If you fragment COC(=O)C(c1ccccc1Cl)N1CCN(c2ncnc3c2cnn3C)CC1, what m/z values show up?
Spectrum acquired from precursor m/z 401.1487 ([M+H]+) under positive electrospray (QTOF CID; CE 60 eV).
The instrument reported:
major [>30%]: 176.0937, 155.0268, 150.0780, 133.0516, 202.1091, 91.0547. moderate [5-30%]: 105.0339, 77.0387, 174.0783, 162.0776, 149.0827, 125.0158, 187.0849, 135.0671, 138.9952, 188.0936. minor [<5%]: 139.0321, 161.0817.
Ion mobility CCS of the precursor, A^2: 195.0
